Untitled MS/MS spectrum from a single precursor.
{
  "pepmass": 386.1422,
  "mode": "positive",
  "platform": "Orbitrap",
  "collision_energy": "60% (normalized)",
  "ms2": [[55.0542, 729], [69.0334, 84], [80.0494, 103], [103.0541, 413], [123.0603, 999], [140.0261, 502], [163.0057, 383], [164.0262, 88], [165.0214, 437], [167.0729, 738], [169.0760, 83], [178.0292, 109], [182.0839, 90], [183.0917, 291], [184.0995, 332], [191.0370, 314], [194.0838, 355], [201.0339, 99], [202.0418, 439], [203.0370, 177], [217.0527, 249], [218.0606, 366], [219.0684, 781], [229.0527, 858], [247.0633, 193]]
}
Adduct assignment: [M+H]+
Based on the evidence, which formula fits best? C21H21ClFN3O
Structure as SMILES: N#Cc1cc(Cl)ccc1N1CCC(C(=O)NCCc2ccccc2F)CC1
